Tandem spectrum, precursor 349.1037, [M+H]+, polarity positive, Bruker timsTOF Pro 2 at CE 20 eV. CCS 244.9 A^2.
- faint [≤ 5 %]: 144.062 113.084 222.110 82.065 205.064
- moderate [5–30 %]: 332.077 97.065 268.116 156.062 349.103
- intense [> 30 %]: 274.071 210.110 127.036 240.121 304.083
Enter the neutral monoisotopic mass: 348.0955
Proposed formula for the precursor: C14H19F2N2O4S+
Annotate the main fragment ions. 304.083 C13H16F2NO3S+, 274.071 C12H14F2NO2S+, 127.036 C7H5F2+
Fragment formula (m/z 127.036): C7H5F2+
What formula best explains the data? C14H18F2N2O4S
What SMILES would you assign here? NC(=O)C1(CNS(=O)(=O)Cc2c(F)cccc2F)CCOCC1
Identified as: 4-{[(2,6-difluorophenyl)methanesulfonamido]methyl}oxane-4-carboxamide
